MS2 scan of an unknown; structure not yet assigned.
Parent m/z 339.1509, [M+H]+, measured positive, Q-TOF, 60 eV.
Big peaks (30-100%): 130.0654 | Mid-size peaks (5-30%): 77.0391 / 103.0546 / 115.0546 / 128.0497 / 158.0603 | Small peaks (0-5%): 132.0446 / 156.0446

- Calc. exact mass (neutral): 338.1431
- Precursor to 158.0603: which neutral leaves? C10H12FNO
- Which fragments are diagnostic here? 77.0391 = phenyl
- Elemental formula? C20H19FN2O2
- Index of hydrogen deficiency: 12
- What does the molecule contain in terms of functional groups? tertiary amine, benzene ring, pyridine, morpholine, aryl fluoride
- Propose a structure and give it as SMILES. O=c1[nH]c2ccccc2cc1CN1CCOC(c2cccc(F)c2)C1
